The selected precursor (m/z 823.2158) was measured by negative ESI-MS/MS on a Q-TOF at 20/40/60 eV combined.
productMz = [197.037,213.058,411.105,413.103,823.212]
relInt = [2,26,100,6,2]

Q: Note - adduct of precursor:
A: [2M-H]-
Q: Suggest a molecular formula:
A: C19H17FN6O2S
Q: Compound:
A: 4-({[3-(4-fluorophenyl)-[1,2,4]triazolo[4,3-b]pyridazin-6-yl]amino}methyl)-2-methylbenzene-1-sulfonamide
Q: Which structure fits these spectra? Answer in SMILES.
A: Cc1cc(CNc2ccc3nnc(-c4ccc(F)cc4)n3n2)ccc1S(N)(=O)=O
